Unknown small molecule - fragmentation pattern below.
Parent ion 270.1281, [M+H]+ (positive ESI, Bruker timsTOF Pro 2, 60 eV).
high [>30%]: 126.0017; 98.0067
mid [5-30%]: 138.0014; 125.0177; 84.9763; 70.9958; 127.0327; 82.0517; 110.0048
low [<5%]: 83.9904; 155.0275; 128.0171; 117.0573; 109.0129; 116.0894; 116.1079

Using [M+H]+, the arithmetic 270.1281 - 1.0073 gives 269.1208 Da for M.
We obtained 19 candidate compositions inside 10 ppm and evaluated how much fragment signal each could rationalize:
C10H13F2N7 +2.9 ppm, 40%
C12H19N3O2S +3.8 ppm, 88%
C7H20ClN7S +7.0 ppm, 61%
C9H17F2N3O4 +7.8 ppm, 83%
Highest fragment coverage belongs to C12H19N3O2S, which deviates by +3.8 ppm and has RDBE 5.
Main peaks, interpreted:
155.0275 C6H7N2OS+, loss of C6H13NO
138.0014 C6H4NOS+, loss of C6H16N2O
128.0171 C5H6NOS+, loss of C7H14N2O
127.0327 C5H7N2S+, loss of C7H13NO2
126.0017 C5H4NOS+, loss of C7H16N2O
125.0177 C5H5N2S+, loss of C7H15NO2
110.0048 C5H4NS+, loss of C7H16N2O2
98.0067 C4H4NS+, loss of C8H16N2O2
83.9904 C3H2NS+, loss of C9H18N2O2
Substructure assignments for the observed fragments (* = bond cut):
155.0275 *C(=O)c1csc(CCN)n1
138.0014 *CCc1nc(C(*)=O)cs1
128.0171 *Cc1nc(C(*)=O)cs1
127.0327 *c1csc(CCN)n1
Best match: CCC1COCCN1C(=O)c1csc(CCN)n1 [C12H19N3O2S]
